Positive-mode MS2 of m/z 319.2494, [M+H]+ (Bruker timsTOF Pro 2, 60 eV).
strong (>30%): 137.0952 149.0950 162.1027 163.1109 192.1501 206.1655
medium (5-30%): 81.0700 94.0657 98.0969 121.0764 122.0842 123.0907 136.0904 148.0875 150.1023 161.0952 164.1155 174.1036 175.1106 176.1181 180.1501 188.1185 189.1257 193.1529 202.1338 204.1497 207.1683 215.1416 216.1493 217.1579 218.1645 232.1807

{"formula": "C18H30N4O", "smiles": "CC(=O)NCC1CCCN(c2nc(C)c(CC(C)C)c(C)n2)C1"}
